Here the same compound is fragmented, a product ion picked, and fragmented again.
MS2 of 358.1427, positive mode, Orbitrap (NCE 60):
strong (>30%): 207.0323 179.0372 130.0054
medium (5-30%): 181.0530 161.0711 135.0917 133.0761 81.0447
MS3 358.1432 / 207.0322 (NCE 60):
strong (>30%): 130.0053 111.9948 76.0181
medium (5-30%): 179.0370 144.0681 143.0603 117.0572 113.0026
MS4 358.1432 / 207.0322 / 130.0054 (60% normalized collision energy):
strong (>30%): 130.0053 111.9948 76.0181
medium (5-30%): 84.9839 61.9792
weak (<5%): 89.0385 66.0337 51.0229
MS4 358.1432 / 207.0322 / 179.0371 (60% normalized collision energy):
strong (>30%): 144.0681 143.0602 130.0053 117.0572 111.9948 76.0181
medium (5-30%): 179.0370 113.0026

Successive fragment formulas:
C18H21ClN5O+, minus C8H13N3 gives C10H8ClN2O+, minus CO gives C9H8ClN2+
ADDUCT: [M+H]+
FORMULA: C18H20ClN5O
SMILES: CCc1nc2ccc(Cl)cn2c1C(=O)N1CCCC(c2ccn[nH]2)C1
